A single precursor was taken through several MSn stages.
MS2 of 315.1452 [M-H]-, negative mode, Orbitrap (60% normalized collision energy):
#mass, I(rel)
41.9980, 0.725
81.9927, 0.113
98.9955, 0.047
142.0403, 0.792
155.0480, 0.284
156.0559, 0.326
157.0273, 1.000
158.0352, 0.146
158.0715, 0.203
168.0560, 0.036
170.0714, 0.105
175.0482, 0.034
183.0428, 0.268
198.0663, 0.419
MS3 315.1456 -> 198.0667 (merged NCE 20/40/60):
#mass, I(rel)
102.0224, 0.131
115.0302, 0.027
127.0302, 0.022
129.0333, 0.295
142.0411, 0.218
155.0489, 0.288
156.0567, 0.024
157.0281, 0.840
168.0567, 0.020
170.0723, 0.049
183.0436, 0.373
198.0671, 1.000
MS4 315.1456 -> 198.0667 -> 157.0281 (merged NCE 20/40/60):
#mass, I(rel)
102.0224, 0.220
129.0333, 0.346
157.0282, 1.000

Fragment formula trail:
C16H19N4O3- -(C5H11NO2)-> C11H8N3O- -(C3H5)-> C8H3N3O-
Formula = C16H20N4O3
Smiles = N(C(=O)OC(C)(C)C)C1C(=O)Nc2ccc(C#N)cc2NC1C
